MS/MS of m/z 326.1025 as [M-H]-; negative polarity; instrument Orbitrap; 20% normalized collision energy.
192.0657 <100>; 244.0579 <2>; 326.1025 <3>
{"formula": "C18H17NO5", "groups": "amide, alcohol, methoxy, benzene ring, furan", "smiles": "COc1cccc(C(=O)NCC(O)c2ccc(-c3ccco3)o2)c1"}
